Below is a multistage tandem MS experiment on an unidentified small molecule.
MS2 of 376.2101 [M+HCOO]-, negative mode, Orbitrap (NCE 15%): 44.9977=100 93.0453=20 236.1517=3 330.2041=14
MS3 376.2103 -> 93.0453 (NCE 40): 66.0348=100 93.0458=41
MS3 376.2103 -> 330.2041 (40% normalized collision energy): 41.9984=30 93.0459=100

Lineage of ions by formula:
C17H26N7O3- -(C12H21N5O3)-> C5H5N2-
C17H26N7O3- -(CH2O2)-> C16H24N7O-
Predicted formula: C16H25N7O. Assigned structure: Cc1nc(C)n(CC2CCCN(C(=O)NC(C)c3cn[nH]c3)C2)n1.
